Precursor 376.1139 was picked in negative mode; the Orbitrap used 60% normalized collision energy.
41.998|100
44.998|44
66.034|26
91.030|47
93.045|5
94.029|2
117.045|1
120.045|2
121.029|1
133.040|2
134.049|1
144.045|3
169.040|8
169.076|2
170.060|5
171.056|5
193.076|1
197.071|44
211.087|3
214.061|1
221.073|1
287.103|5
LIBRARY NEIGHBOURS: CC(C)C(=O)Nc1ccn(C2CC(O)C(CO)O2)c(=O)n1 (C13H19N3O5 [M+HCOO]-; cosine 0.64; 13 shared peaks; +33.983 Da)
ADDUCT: [M+HCOO]-
FORMULA: C16H17N3O5
PRECURSOR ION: C17H18N3O7-
FRAGMENTS: 287.103 C15H15N2O4-, 91.030 C5H3N2-, 41.998 CNO-
DIAGNOSTIC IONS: 41.998 = cyanate
SMILES: c1ccccc1C(=O)Nc1ccn(C2CC(O)C(CO)O2)c(=O)n1
NAME: N4-Benzoyl-2'-deoxycytidine
